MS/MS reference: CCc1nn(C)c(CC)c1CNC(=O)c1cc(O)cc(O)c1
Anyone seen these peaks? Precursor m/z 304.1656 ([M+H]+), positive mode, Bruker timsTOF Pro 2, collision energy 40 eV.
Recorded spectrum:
109.029 36 C6H5O2+
111.092 26 C6H11N2+
123.092 222 C7H11N2+
135.092 27 C8H11N2+
136.100 74 C8H12N2+
137.024 134 C7H5O3+
139.123 100 C8H15N2+
151.123 999 C9H15N2+
CCS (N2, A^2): 179.6
